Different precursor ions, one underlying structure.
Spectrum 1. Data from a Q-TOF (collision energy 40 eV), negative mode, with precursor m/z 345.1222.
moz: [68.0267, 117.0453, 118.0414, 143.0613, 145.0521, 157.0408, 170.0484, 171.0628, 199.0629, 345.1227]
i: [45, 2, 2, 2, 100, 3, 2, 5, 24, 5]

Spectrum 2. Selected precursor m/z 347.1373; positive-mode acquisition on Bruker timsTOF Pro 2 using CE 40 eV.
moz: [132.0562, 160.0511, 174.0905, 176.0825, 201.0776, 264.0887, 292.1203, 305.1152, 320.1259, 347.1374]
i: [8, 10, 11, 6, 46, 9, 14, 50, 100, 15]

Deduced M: 346.1295 from 345.1222 as [M-H]-, 346.1300 from 347.1373 as [M+H]+.
Formula: C17H14N8O
Fragments: from the [M+H]+ precursor, 264.0887 C14H10N5O+, 201.0776 C10H9N4O+
Smiles: Cn1cnnc1-c1cccc(NC(=O)c2ccnc(-n3cncn3)c2)c1
Name: N-[3-(4-methyl-4H-1,2,4-triazol-3-yl)phenyl]-2-(1H-1,2,4-triazol-1-yl)pyridine-4-carboxamide
